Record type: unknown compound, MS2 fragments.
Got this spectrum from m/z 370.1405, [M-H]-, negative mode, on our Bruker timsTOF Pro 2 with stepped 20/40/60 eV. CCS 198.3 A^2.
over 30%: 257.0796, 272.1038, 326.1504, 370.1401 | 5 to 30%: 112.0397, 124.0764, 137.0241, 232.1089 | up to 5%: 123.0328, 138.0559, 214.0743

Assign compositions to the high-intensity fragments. 326.1504 C18H20N3O3-, 124.0764 C7H10NO-, 112.0397 C5H6NO2-. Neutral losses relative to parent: CO2 (carbon dioxide) to 326.1504. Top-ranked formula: C19H21N3O5. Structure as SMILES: Cc1oc(CN(C)C(=O)C2CC(=O)N(Cc3ccccn3)C2)cc1C(=O)O.
